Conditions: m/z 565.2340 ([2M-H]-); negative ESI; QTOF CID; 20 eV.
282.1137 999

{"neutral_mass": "283.1208", "formula": "C17H17NO3", "fragments": "282.1137 C17H16NO3-"}
